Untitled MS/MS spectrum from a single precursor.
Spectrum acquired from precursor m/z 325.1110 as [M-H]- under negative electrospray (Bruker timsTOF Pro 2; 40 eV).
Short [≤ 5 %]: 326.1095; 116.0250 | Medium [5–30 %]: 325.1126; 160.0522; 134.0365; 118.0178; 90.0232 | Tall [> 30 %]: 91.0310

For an [M-H]- ion, the uncharged species has mass 325.1110 + 1.0073 = 326.1183 Da.
56 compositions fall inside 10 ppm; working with C17H15FN4O2 (+1.1 ppm; RDBE 12).
Formulas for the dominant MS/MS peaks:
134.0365 C6H4N3O-, loss of C11H10FNO
116.0250 C6H2N3-, loss of C11H12FNO2
Explained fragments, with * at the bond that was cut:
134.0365 *NC(=O)c1cc(C#N)c[nH]1
Compound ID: 4-cyano-N-{1-[(4-fluorophenyl)methyl]-2-oxopyrrolidin-3-yl}-1H-pyrrole-2-carboxamide; molecular formula C17H15FN4O2; SMILES N#Cc1c[nH]c(C(=O)NC2CCN(Cc3ccc(F)cc3)C2=O)c1
